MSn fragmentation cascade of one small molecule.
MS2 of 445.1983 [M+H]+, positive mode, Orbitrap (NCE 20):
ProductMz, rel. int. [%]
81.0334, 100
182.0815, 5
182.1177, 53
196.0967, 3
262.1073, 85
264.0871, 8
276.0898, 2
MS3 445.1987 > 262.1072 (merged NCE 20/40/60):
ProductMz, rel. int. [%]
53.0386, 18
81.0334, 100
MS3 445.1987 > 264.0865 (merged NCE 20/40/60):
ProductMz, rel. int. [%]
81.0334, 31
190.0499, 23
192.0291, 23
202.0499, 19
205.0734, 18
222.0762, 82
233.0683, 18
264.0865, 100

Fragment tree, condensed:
C23H29N2O7+ -(C9H13NO3)-> C14H16NO4+
C23H29N2O7+ -(C10H15NO2)-> C13H14NO5+
Molecular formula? C23H28N2O7
Molecular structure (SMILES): COc1cc(NC(=O)C2C3C=CC4(CN(CC5CCCO5)C(=O)C24)O3)cc(OC)c1OC
